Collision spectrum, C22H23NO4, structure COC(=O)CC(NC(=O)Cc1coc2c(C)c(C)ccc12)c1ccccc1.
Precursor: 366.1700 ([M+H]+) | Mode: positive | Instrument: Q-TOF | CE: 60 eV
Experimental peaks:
77.0387 / 22, 79.0544 / 4, 91.0546 / 39, 93.0703 / 6, 103.0546 / 14, 105.0338 / 6, 105.0700 / 2, 106.0656 / 13, 115.0546 / 5, 116.0623 / 9, 121.0653 / 100, 129.0700 / 3, 131.0495 / 6, 131.0860 / 10, 133.1014 / 3, 159.0811 / 45, 232.0887 / 4
